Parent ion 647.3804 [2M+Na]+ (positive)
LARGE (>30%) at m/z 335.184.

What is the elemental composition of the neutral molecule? C18H24N4O. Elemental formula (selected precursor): C36H48N8NaO2+. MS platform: Bruker timsTOF Pro 2. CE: 20 eV. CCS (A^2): 269.7.
